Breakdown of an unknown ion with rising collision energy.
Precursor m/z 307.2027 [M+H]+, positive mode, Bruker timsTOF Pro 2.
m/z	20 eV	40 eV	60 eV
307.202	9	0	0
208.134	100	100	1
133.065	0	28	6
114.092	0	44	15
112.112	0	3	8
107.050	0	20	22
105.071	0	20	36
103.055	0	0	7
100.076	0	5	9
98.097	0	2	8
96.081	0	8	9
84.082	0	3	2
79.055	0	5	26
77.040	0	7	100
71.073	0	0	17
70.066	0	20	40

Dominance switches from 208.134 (C12H18NO2+) to 77.040 (C6H5+) across the collision energy range.
Question: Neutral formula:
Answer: C17H26N2O3
Question: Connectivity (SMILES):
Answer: O(CC(O)CNC(C)(C)C(=O)N1CCCC1)c1ccccc1
Question: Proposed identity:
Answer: 2-[(2-hydroxy-3-phenoxypropyl)amino]-2-methyl-1-(pyrrolidin-1-yl)propan-1-one
